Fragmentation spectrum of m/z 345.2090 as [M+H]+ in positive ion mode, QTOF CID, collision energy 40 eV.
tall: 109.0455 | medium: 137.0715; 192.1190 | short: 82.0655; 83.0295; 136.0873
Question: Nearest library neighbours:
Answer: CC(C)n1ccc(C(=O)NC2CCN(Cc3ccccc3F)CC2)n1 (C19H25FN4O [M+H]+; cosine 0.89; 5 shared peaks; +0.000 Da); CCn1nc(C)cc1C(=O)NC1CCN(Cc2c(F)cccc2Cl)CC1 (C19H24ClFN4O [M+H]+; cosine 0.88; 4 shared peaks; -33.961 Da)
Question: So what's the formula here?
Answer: C19H25FN4O
Question: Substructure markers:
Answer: 109.0455 = fluorobenzyl
Question: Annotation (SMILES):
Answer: CC(C)c1cc(C(=O)NC2CCN(Cc3ccc(F)cc3)CC2)n[nH]1
Question: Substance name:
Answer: N-{1-[(4-fluorophenyl)methyl]piperidin-4-yl}-5-(propan-2-yl)-1H-pyrazole-3-carboxamide
